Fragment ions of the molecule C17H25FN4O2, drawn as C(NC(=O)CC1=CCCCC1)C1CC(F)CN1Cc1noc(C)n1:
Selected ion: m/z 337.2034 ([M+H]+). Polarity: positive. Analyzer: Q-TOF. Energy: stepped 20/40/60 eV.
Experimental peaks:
91.0545 52 C7H7+
94.0653 43 C6H8N+
95.0859 37 C7H11+
114.0716 31 C6H9FN+
131.0980 24 C6H12FN2+
135.0443 20
253.1718 100 C14H22FN2O+
337.2041 67 C17H26FN4O2+
